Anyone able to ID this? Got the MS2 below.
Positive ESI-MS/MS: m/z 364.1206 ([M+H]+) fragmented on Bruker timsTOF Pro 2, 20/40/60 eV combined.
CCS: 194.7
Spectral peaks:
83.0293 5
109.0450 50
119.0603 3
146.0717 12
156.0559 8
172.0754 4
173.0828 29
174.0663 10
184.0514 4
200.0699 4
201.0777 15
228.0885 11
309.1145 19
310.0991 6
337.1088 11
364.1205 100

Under [M+H]+, neutral M equals 364.1206 - 1.0073 = 363.1133 Da.
Even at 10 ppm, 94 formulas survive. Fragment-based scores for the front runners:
C10H16F2N9O2P +0.2 ppm, 100%
C11H16ClF2N9O -0.3 ppm, 96%
C19H14FN5O2 +0.5 ppm, 100%
C16H15F2N5O3 -2.7 ppm, 94%
C14H14F5N5O +4.1 ppm, 92%
Candidate C19H14FN5O2 preferred (+0.5 ppm, RDBE 15); candidates such as C10H16F2N9O2P achieve the same coverage only with more heteroatom kinds.
Annotated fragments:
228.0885 C11H10N5O+, loss of C8H5FO
109.0450 C7H6F+, loss of C12H9N5O2; fluorobenzyl
The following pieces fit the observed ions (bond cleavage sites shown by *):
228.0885 *Nc1ccc(-n2ncc3c(=O)[nH]cnc32)cc1
109.0450 *Cc1ccccc1F
Candidate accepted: O=C(Cc1ccccc1F)Nc1ccc(-n2ncc3c(=O)[nH]cnc32)cc1, C19H14FN5O2.
Closely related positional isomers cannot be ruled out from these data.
